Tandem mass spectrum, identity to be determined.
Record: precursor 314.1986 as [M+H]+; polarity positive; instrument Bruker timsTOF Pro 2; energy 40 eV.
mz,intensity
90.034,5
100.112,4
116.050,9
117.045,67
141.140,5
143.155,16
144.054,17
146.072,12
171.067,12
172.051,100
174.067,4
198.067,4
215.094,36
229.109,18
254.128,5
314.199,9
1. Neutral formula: C17H23N5O
2. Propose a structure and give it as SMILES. CC(C)C1CN(C)CCN1C(=O)c1nnc2ccccc2c1N
